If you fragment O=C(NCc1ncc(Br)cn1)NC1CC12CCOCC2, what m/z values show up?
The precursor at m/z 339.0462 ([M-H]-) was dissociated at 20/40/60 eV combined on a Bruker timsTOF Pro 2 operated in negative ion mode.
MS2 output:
mz,intensity,formula
78.9195,100,Br-
185.9661,96,
339.0497,40,C13H16BrN4O2-
106.0425,8,C5H4N3-
259.1213,8,C13H15N4O2-
106.0473,5,
